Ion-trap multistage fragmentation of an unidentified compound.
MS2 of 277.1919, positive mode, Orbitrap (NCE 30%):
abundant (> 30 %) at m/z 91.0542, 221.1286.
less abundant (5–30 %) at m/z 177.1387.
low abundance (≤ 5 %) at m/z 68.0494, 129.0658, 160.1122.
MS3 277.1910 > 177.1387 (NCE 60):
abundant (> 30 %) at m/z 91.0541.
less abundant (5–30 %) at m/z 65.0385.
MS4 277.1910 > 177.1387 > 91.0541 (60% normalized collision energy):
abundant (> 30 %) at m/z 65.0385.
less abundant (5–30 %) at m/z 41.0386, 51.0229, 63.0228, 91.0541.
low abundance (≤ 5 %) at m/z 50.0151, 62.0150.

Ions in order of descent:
C16H25N2O2+ -(C5H8O2)-> C11H17N2+ -(C4H10N2)-> C7H7+
Adduct: [M+H]+
Formula: C16H24N2O2
Smiles: C1CC(NC(=O)OC(C)(C)C)CN1Cc1ccccc1
